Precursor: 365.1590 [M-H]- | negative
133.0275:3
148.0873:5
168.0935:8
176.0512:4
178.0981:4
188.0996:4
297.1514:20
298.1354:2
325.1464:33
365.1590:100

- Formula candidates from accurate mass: C12H23FN6O6 (-0.1 ppm), C18H21F3N4O (-1.3 ppm), C14H28FN4O2PS (+2.2 ppm), C13H24F2N6O2S (+3.6 ppm), C15H31ClN4S2 (-4.3 ppm); 32 CHNOPSFCl formulas within 5 ppm
- Which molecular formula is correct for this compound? C18H21F3N4O
- What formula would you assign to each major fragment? 325.1464 C18H18FN4O-, 297.1514 C17H18FN4-, 188.0996 C8H12F2N3-, 178.0981 C9H12N3O-, 176.0512 C10H7FNO-, 168.0935 C8H11FN3-, 148.0873 C8H10N3-
- What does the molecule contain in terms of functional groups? urea; benzene ring; pyrazole; aryl fluoride
- Tentative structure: CC(C)Cn1ncc(NC(=O)N2CCc3cc(F)ccc3C2)c1C(F)F
- Instrument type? Orbitrap ID-X
- Energy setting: 20% (normalized)
